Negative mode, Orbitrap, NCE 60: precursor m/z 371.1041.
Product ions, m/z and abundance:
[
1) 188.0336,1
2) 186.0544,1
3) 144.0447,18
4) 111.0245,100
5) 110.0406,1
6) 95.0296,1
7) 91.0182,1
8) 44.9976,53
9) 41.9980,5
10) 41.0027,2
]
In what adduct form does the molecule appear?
[M+HCOO]-
Neutral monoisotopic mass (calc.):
326.1067
Do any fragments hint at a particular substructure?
41.9980 = cyanate
Molecular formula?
C18H15FN2O3
Molecular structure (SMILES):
O=C(COc1ccc(F)cc1)NCc1ccnc(-c2ccco2)c1
